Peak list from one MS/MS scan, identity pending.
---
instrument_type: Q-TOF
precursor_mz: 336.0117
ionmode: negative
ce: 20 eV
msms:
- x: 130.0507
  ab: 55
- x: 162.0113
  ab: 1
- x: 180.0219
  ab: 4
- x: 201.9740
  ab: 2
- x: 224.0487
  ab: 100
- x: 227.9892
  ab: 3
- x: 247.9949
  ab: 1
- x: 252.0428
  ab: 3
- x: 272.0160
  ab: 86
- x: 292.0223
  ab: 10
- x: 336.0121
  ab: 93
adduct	[M-H]-
formula	C12H13ClFNO5S
smiles	O=C(O)C1CN(S(=O)(=O)Cc2c(F)cccc2Cl)CCO1
